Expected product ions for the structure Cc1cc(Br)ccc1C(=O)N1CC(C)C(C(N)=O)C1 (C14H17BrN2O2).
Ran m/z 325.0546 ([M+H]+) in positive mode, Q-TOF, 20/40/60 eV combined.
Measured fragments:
{"peakList": {"89.0396": 6.5,"90.0475": 13.3,"168.9653": 41.3,"196.9601": 100.0,"325.0551": 13.7}}
CCS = 166.2
